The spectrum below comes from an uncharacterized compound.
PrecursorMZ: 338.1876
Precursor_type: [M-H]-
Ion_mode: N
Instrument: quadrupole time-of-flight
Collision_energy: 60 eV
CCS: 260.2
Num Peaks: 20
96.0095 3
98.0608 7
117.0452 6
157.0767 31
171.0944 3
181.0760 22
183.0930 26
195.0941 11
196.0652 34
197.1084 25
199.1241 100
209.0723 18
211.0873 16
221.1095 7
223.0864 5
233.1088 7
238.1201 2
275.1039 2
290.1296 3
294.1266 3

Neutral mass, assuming [M-H]-: 338.1876 + 1.0073 = 339.1949 Da.
28 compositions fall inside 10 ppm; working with C20H25N3O2 (+0.6 ppm; RDBE 10).
The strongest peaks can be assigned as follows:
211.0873 C13H11N2O-, loss of C7H13NO
209.0723 C13H9N2O-, loss of C7H15NO
199.1241 C13H15N2-, loss of C7H9NO2
197.1084 C13H13N2-, loss of C7H11NO2
196.0652 C12H8N2O-, loss of C8H16NO
195.0941 C13H11N2-, loss of C7H13NO2
183.0930 C12H11N2-, loss of C8H13NO2
181.0760 C12H9N2-, loss of C8H15NO2
157.0767 C10H9N2-, loss of C10H15NO2
Fragment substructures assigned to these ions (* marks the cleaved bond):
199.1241 *Nc1c(C(C)C)c(C)nc2ccccc12
197.1084 *Nc1c(C(C)C)c(C)nc2ccccc12
157.0767 *Nc1c(*)c(C)nc2ccccc12
Formula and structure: C20H25N3O2; CCN1CC(C(=O)Nc2c(C(C)C)c(C)nc3ccccc23)CC1=O
